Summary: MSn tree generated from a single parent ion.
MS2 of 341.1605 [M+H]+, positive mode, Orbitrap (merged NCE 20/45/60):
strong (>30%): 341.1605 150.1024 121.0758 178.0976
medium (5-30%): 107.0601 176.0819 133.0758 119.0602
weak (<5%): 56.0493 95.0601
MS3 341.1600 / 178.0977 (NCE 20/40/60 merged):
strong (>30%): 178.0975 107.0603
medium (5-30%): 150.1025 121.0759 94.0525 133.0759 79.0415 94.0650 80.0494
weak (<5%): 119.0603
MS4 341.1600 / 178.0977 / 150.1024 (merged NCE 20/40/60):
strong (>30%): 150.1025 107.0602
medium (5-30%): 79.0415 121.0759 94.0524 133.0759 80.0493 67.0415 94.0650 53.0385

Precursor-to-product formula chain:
C18H21N4O3+, minus C9H9NO2 gives C9H12N3O+, minus CO gives C8H12N3+
{"formula": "C18H20N4O3", "smiles": "CCOc1ccc(NC(=O)N2CCN(c3cccnc3)C(=O)C2)cc1"}
